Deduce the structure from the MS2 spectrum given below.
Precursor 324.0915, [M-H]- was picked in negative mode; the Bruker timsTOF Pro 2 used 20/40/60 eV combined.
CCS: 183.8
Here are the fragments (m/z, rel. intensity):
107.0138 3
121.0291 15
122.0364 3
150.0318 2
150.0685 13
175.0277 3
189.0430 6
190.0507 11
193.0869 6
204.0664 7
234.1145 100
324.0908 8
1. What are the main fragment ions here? 234.1145 C13H16NO3-, 150.0685 C9H10O2-, 121.0291 C7H5O2-
2. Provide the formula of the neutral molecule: C15H19NO5S
3. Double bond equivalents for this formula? 7
4. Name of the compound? 3-(3-ethoxy-4-methoxybenzamido)thiolane-3-carboxylic acid
5. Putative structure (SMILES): CCOc1cc(C(=O)NC2(C(=O)O)CCSC2)ccc1OC
